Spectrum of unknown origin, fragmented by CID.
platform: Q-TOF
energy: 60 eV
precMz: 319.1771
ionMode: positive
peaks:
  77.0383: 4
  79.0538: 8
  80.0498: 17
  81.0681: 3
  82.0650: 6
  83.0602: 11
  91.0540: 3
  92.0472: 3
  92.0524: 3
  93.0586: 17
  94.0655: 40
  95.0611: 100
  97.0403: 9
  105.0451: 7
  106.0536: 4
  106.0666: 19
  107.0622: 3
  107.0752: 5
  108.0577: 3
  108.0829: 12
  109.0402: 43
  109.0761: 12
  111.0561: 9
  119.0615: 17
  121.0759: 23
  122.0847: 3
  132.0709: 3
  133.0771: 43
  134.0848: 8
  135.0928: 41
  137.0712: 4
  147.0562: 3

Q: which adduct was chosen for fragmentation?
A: [M+H]+
Q: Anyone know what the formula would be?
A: C16H22N4O3
Q: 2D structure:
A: CCc1onc(C)c1NC(=O)C1CCCOC1c1cnn(C)c1
